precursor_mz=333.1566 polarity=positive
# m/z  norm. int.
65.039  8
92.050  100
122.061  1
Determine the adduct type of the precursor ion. [M+H]+. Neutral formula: C16H20N4O4. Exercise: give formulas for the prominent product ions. 92.050 C6H6N+; 65.039 C5H5+. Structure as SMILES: COc1cc(C)cnc1C(=O)N1CC(OC)CC1c1nc(C)no1. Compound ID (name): 3-methoxy-2-[(2R,4S)-4-methoxy-2-(3-methyl-1,2,4-oxadiazol-5-yl)pyrrolidine-1-carbonyl]-5-methylpyridine. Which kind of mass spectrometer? Bruker timsTOF Pro 2. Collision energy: 60 eV. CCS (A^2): 173.5.
